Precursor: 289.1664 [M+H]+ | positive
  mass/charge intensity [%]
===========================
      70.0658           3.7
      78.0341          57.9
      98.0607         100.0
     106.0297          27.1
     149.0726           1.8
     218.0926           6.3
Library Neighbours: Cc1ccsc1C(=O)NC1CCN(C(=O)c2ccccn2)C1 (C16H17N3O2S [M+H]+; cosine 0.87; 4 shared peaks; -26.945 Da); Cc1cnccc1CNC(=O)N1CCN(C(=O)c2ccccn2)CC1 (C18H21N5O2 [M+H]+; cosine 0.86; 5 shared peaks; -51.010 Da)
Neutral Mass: 288.1586
Candidate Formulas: C15H20N4O2 (+1.7 ppm), C12H21FN4O3 (-2.2 ppm), C12H24ClF3N2 (+3.9 ppm), C13H25N2O3P (-4.0 ppm), C12H24N4O2S (-10.0 ppm); 15 CHNOPSFCl formulas within 10 ppm
Formula: C15H20N4O2
Fragments: 218.0926 C11H12N3O2+; 106.0297 C6H4NO+; 98.0607 C5H8NO+; 78.0341 C5H4N+; 70.0658 C4H8N+
Neutral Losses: C4H9N (pyrrolidine) to 218.0926
Rdbe: 8
Smiles: O=C(c1ccccn1)N1CCN(C(=O)N2CCCC2)CC1
Name: 1-(pyridine-2-carbonyl)-4-(pyrrolidine-1-carbonyl)piperazine
Instrument: Bruker timsTOF Pro 2
Collision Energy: 40 eV
Ccs: 163.3
